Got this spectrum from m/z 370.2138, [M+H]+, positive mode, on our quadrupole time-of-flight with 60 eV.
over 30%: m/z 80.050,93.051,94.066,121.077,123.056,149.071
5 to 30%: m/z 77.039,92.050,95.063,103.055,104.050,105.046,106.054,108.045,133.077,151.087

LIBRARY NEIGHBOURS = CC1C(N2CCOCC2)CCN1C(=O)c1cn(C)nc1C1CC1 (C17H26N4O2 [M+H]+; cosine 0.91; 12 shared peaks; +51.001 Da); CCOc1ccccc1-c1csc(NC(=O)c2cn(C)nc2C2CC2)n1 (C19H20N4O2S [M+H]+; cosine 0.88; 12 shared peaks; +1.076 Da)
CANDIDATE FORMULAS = C15H33Cl2N5O (+0.8 ppm), C12H29FN7O3P (+3.2 ppm), C21H27N3O3 (+3.5 ppm), C14H24FN9O2 (+7.6 ppm), C15H32FN3O4S (-8.8 ppm); 43 CHNOPSFCl formulas within 10 ppm
FORMULA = C21H27N3O3
FRAGMENTS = 149.071 C8H9N2O+; 123.056 C6H7N2O+; 121.077 C7H9N2+
SMILES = CCOc1cc2c(cc1OCC)CN(C(=O)c1cn(C)nc1C1CC1)CC2
